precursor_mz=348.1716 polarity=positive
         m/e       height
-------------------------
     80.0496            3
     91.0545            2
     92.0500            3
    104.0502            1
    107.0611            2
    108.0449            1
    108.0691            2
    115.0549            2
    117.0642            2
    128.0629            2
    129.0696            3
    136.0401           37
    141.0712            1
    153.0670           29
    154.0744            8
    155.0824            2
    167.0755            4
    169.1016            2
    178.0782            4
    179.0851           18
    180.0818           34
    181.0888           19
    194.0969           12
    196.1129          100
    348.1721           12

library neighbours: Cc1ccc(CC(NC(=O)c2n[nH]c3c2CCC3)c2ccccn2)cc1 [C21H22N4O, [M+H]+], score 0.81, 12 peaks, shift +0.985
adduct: [M+H]+
candidate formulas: C21H21N3O2 (+2.7 ppm), C13H22F5N3O2 (+3.2 ppm), C14H18FN9O (+7.2 ppm); 51 CHNOPSFCl formulas within 10 ppm
formula: C21H21N3O2
fragments: 196.1129 C14H14N+; 194.0969 C14H12N+; 181.0888 C13H11N+; 180.0818 C13H10N+; 179.0851 C14H11+; 178.0782 C14H10+; 153.0670 C7H9N2O2+; 136.0401 C7H6NO2+
groups: amide, benzene ring, pyridine
smiles: Cc1ccc(CC(NC(=O)c2c[nH]c(C)cc2=O)c2cccnc2)cc1
instrument: Bruker timsTOF Pro 2
collision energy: stepped 20/40/60 eV
ccs: 190.3
